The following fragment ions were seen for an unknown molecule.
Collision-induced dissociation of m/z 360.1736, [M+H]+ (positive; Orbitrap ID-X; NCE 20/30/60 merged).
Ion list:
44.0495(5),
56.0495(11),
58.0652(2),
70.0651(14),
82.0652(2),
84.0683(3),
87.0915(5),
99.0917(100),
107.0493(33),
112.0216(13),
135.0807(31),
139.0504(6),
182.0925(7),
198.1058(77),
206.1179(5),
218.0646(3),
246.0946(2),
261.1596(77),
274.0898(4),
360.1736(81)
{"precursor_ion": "C19H26N3O2S+", "fragments": "261.1596 C15H21N2O2+, 198.1058 C9H16N3S+, 135.0807 C9H11O+, 107.0493 C7H7O+, 99.0917 C5H11N2+", "formula": "C19H25N3O2S", "smiles": "CCOc1ccc(CC(=O)N2CCN(Cc3nc(C)cs3)CC2)cc1", "name": "2-(4-ethoxyphenyl)-1-(4-((4-methylthiazol-2-yl)methyl)piperazin-1-yl)ethanone"}
